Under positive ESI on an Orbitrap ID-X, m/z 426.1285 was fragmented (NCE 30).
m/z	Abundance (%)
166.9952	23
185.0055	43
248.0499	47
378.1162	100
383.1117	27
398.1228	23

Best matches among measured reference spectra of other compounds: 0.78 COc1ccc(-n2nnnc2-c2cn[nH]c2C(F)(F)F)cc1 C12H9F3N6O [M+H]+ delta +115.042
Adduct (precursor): [M+H]+
Neutral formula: C20H14F3N7O
Can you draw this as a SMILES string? Cc1ccc(-n2nnnc2-c2cnc(-c3ccc(C(N)=O)cc3)nc2C(F)(F)F)cc1
